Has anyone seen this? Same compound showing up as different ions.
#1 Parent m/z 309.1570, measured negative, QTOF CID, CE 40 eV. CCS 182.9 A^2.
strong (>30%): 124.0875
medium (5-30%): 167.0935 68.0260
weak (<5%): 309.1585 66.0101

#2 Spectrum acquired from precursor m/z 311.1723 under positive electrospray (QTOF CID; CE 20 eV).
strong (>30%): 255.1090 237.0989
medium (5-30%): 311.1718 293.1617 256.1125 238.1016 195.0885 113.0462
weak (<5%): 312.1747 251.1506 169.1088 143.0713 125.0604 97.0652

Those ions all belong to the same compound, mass 310.1643 from 309.1570 as [M-H]-, 310.1650 from 311.1723 as [M+H]+.
Neutral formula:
C14H22N4O4
What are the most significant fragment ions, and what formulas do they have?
from the [M+H]+ precursor, 293.1617 C14H21N4O3+; 255.1090 C10H15N4O4+; 237.0989 C10H13N4O3+; 195.0885 C8H11N4O2+; 113.0462 C3H5N4O+
Write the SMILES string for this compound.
C(=O)(O)CC1(NC(=O)c2ncn(C(C)(C)C)n2)CCCOC1
